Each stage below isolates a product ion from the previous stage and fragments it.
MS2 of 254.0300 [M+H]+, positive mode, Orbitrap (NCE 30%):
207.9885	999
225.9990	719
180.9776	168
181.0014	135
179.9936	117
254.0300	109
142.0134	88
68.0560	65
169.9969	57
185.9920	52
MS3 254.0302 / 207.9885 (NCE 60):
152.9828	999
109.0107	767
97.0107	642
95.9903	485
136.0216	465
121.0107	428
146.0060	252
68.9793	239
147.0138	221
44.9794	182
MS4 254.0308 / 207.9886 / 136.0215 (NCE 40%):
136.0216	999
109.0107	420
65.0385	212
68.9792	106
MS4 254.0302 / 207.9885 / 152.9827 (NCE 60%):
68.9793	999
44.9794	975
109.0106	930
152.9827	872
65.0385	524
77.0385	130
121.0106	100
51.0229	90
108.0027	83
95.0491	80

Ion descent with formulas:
C11H12NO2S2+, minus C2H6O gives C9H6NOS2+, minus C2OS gives C7H6NS+
C11H12NO2S2+, minus C2H6O gives C9H6NOS2+, minus C2HNO gives C7H5S2+
{"formula": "C11H11NO2S2", "smiles": "CCOC(=O)c1c(-c2cccs2)csc1N"}
